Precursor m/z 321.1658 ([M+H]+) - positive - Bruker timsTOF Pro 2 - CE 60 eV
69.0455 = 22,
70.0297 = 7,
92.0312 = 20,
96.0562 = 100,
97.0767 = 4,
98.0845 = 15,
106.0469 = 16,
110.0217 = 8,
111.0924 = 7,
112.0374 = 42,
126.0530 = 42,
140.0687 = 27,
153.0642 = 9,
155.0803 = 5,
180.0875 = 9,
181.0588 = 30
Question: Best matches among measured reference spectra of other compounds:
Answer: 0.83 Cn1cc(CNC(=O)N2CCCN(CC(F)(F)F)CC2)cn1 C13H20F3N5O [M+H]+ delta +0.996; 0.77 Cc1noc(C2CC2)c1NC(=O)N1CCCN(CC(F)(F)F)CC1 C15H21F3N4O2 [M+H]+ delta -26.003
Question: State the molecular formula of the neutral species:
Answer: C12H19F3N6O
Question: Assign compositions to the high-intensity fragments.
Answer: 181.0588 C6H8F3N2O+; 140.0687 C5H9F3N+; 126.0530 C4H7F3N+; 112.0374 C3H5F3N+; 106.0469 C4H6F2N+; 98.0845 C5H10N2+; 92.0312 C3H4F2N+; 69.0455 C3H5N2+
Question: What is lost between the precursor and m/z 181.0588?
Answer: C6H12N4
Question: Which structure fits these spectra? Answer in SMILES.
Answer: Cn1cnc(CNC(=O)N2CCCN(CC(F)(F)F)CC2)n1
Question: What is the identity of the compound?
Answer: N-[(1-methyl-1H-1,2,4-triazol-3-yl)methyl]-4-(2,2,2-trifluoroethyl)-1,4-diazepane-1-carboxamide
